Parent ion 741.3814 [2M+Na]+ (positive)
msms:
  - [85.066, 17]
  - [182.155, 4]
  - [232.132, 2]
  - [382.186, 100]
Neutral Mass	359.1957
Formula	C18H25N5O3
Fragments	382.186 C18H25N5NaO3+; 182.155 C11H20NO+; 85.066 C5H9O+
Smiles	COC(C(=O)N1CCCCCC1c1noc(-c2cnn(C)c2)n1)C1CC1
Name	2-cyclopropyl-2-methoxy-1-{2-[5-(1-methyl-1H-pyrazol-4-yl)-1,2,4-oxadiazol-3-yl]azepan-1-yl}ethan-1-one
Instrument	Bruker timsTOF Pro 2
Collision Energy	60 eV
Ccs	269.9
